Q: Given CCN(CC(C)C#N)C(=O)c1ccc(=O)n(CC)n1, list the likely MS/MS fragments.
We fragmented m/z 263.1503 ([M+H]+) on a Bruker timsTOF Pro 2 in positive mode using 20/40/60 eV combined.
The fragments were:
strong (>30%): 151.0508
medium (5-30%): 95.0131 95.0244 123.0191 263.1506
weak (<5%): 122.0352 208.1086
CCS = 161.9
